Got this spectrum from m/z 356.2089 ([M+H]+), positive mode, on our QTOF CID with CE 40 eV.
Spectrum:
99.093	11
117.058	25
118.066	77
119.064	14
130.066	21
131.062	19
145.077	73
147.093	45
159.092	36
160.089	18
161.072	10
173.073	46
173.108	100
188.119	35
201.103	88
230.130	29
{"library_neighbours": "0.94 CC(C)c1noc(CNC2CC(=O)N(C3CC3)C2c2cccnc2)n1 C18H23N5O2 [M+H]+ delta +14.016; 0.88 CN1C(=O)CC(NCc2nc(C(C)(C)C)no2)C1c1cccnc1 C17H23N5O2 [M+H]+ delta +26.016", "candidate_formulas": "C16H34FNO2S2 (+0.3 ppm), C16H26FN5O3 (-1.0 ppm), C19H25N5O2 (+2.2 ppm), C19H33NOS2 (+3.6 ppm); 33 CHNOPSFCl formulas within 10 ppm", "formula": "C19H25N5O2", "precursor_ion": "C19H26N5O2+", "fragments": "201.103 C12H13N2O+, 188.119 C11H14N3+, 173.108 C11H13N2+, 173.073 C10H9N2O+, 159.092 C10H11N2+, 147.093 C9H11N2+, 145.077 C9H9N2+, 118.066 C8H8N+", "smiles": "CC(C)Cc1noc(CNC2CC(=O)N(C3CC3)C2c2cccnc2)n1"}
